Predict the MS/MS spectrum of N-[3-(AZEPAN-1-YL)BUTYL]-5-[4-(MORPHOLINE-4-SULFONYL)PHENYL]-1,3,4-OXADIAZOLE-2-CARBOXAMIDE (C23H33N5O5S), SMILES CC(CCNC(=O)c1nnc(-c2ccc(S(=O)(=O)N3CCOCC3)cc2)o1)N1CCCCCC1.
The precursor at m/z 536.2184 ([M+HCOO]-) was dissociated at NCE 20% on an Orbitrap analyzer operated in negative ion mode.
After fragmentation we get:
abundant | 294.0542
less abundant | 41.9979,44.9976
low abundance | 490.2121
